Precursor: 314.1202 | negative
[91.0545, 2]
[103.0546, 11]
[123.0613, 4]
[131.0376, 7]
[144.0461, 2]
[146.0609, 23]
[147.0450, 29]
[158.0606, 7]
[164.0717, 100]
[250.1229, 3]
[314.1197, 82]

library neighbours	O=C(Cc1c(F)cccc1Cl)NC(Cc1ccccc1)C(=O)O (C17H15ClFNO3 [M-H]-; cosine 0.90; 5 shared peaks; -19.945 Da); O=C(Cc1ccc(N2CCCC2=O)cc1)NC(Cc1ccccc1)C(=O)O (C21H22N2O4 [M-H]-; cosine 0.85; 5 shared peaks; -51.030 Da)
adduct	[M-H]-
candidate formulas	C12H26ClNO4S (+1.2 ppm), C18H18FNO3 (+1.3 ppm), C13H21F4NOS (-1.7 ppm); 43 CHNOPSFCl formulas within 10 ppm
formula	C18H18FNO3
fragments	164.0717 C9H10NO2-, 147.0450 C9H7O2-, 146.0609 C9H8NO-, 131.0376 C8H5NO-, 103.0546 C8H7-
rdbe	10
groups	carboxylic acid, amide, benzene ring, aryl fluoride
smiles	CC(C(=O)NC(Cc1ccccc1)C(=O)O)c1ccccc1F
instrument	Bruker timsTOF Pro 2
collision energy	20/40/60 eV combined
ccs	243.4
